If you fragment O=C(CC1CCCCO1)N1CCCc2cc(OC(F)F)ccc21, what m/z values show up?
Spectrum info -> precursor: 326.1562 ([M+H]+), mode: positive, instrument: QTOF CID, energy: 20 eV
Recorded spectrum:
TALL: 85.065 [C5H9O+],200.089 [C10H12F2NO+],326.157 [C17H22F2NO3+]
MEDIUM: 127.076 [C7H11O2+]
Ion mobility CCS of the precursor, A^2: 175.7
